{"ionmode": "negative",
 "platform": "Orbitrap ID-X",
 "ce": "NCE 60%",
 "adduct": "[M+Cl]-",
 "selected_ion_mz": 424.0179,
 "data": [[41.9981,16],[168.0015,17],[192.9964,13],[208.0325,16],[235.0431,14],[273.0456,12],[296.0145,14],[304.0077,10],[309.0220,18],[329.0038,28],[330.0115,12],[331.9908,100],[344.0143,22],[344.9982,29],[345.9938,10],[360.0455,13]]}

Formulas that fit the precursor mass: C7H16ClF4N7OS2 (+0.7 ppm), C15H14F2NO7P (+2.3 ppm), C19H14Cl2FN3O (-3.3 ppm), C11H13FN7O4PS (+3.5 ppm); 95 CHNOPSFCl formulas within 5 ppm
Composition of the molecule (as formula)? C19H14Cl2FN3O
Assign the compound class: Alkaloids and derivatives > Harmala alkaloids
Identity: Cipargamin
Please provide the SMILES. CC1Cc2c([nH]c3cc(Cl)c(F)cc23)C2(N1)C(=O)Nc1ccc(Cl)cc12
